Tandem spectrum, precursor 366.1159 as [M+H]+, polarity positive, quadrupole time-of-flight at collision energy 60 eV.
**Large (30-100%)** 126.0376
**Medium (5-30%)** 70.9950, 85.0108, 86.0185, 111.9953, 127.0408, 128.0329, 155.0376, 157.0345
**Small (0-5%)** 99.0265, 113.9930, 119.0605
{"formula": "C16H20ClN5OS", "fragments": "155.0376 C7H8ClN2+; 126.0376 C6H8NS+; 111.9953 C5H3ClN+", "smiles": "Cc1nc(CNC(=O)N2CCN(c3ccc(Cl)cn3)CC2)sc1C"}
